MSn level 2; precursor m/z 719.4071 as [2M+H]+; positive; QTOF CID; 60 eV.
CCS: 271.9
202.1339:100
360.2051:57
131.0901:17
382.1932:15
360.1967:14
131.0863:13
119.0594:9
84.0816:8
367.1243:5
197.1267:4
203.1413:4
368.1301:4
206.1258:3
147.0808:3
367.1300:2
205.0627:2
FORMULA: C23H25N3O
FRAGMENTS: 360.2051 C23H26N3O+; 202.1339 C12H16N3+; 131.0863 C10H11+
RDBE: 13
SMILES: O=C(C1CCCc2ccccc21)N1CCC(c2c[nH]c3ncccc23)CC1
